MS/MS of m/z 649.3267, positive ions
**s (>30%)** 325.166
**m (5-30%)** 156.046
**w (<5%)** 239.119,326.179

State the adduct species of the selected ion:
[2M+H]+
Which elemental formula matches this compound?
C18H20N4O2
Annotate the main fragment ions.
325.166 C18H21N4O2+; 239.119 C15H15N2O+; 156.046 C10H6NO+
SMILES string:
O=C(c1ccnc2ccccc12)N1CCCC(N2CCNC2=O)C1
Instrument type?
Bruker timsTOF Pro 2
CE:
stepped 20/40/60 eV
